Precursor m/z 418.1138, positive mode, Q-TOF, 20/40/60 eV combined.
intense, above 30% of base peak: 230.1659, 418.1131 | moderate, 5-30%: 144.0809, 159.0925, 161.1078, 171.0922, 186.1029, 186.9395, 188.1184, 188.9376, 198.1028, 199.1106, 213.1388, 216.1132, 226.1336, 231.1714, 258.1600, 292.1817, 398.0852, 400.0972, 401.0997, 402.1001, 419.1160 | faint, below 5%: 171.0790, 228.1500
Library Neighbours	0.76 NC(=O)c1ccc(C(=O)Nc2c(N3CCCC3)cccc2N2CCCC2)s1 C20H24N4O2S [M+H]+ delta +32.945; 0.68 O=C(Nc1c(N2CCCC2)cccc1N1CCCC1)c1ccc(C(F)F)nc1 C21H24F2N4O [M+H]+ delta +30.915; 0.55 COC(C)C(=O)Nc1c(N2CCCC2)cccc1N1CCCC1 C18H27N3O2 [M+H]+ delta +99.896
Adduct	[M+H]+
Formula	C20H24BrN3O2
Smiles	Cc1cc(Br)oc1C(=O)Nc1c(N2CCCC2)cccc1N1CCCC1
